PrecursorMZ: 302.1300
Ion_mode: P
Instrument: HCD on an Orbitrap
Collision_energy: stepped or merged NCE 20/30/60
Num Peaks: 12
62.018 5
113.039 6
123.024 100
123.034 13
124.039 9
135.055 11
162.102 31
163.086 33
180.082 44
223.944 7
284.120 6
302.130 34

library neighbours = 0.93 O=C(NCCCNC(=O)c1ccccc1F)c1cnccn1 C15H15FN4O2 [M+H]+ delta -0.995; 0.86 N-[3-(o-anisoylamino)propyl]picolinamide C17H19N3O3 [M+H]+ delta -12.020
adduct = [M+H]+
formula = C16H16FN3O2
precursor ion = C16H17FN3O2+
fragments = 180.082 C10H11FNO+, 163.086 C9H11N2O+, 123.024 C7H4FO+
smiles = c1cc(F)ccc1C(=O)NCCCNC(=O)c1ccccn1
